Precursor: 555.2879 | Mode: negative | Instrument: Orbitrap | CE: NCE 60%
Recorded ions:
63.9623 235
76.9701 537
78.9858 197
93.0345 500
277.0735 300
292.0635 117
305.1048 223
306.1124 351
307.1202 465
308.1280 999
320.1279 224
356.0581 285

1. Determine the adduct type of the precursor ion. [M-H]-
2. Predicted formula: C31H44N2O5S
3. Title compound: Dronedarone
4. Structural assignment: CCCCc1oc2ccc(NS(C)(=O)=O)cc2c1C(=O)c1ccc(OCCCN(CCCC)CCCC)cc1
